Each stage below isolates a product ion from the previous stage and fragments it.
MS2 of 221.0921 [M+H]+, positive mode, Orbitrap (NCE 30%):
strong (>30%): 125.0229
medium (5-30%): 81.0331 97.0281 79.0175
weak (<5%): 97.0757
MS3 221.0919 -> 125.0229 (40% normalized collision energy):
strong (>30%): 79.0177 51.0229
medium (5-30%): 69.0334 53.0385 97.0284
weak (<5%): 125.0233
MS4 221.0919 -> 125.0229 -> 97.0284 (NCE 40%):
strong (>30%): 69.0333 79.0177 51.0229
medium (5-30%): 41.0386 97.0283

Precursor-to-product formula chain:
C11H13N2O3+ -(C5H8N2)-> C6H5O3+ -(CO)-> C5H5O2+
- Formula: C11H12N2O3
- Canonical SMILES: Cc1cc(C)n(Cc2ccc(C(=O)O)o2)n1
